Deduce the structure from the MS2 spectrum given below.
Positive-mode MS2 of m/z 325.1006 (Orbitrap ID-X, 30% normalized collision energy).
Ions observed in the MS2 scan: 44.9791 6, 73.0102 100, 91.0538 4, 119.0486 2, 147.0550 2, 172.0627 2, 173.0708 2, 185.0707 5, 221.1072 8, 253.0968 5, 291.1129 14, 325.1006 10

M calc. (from [M+H]+): 325.1006 - 1.0073 = 324.0933 Da
My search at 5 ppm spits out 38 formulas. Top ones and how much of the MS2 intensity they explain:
C9H18FN6O2PS -0.1 ppm, 100%
C18H16N2O2S +0.2 ppm, 100%
C8H14F2N8O2S +1.5 ppm, 100%
C10H20N4O4S2 +2.2 ppm, 94%
Rather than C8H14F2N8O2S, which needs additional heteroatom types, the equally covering C18H16N2O2S is selected (+0.2 ppm, RDBE 12).
Sub-formulas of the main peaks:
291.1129 C18H15N2O2+, loss of hydrogen sulfide (H2S)
253.0968 C15H13N2O2+, loss of C3H4S
221.1072 C15H13N2+, loss of C3H4O2S
185.0707 C11H9N2O+, loss of C7H8OS
91.0538 C7H7+, loss of C11H10N2O2S
73.0102 C3H5S+, loss of C15H12N2O2
44.9791 CHS+, loss of C17H16N2O2
Matched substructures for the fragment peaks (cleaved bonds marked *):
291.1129 *CC(*)Cn1c(=O)n(CC(=O)c2ccccc2)c2ccccc21
253.0968 *n1c(=O)n(CC(=O)c2ccccc2)c2ccccc21
73.0102 *CC1CS1
The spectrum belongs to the C18H16N2O2S compound O=C(Cn1c(=O)n(CC2CS2)c2ccccc21)c1ccccc1.
Other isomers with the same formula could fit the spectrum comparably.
